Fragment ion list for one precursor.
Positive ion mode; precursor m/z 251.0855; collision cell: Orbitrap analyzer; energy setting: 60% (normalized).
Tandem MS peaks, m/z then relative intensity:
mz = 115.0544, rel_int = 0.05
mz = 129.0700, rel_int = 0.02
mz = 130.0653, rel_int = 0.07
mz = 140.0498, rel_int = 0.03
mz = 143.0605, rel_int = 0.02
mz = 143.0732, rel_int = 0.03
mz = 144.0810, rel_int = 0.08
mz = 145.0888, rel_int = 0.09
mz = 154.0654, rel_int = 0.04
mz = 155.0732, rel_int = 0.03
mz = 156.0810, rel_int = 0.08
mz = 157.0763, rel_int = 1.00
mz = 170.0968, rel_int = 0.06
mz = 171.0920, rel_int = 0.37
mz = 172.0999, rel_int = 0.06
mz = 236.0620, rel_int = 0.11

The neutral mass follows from [M+H]+ as 251.0855 - 1.0073 = 250.0782 Da.
Of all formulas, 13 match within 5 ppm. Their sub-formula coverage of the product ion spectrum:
C20H10 -0.1 ppm, 8%
C10H8F2N6 +1.5 ppm, 73%
C12H14N2O2S +2.5 ppm, 100%
C7H9F3N6O -3.1 ppm, 89%
Peak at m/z 170.0968: consistent with C12H12N+ from C12H14N2O2S, impossible for C7H9F3N6O.
Fragment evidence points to C12H14N2O2S; deviation +2.5 ppm, 7 rings plus double bonds.
Proposed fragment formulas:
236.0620 C11H12N2O2S+, loss of a methyl radical (CH3)
170.0968 C12H12N+, loss of H3NO2S
156.0810 C11H10N+, loss of CH5NO2S
155.0732 C11H9N+, loss of CH6NO2S
154.0654 C11H8N+, loss of CH7NO2S
Annotation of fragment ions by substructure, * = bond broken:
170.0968 *c1cccc2c(N(C)C)cccc12
Output: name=Dansylamide; formula=C12H14N2O2S; smiles=c1cc(S(N)(=O)=O)c2cccc(N(C)C)c2c1
Can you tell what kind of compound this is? Naphthalenes / Naphthalene sulfonic acids and derivatives
